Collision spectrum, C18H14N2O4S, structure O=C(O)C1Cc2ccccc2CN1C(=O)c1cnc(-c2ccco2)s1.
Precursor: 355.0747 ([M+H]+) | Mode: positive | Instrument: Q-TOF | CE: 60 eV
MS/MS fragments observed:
Large:
110.990 124.022 130.066 132.081 152.017
Medium:
80.050 94.029 115.054 117.058 123.014 150.001 151.008
Ion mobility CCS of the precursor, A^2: 182.8
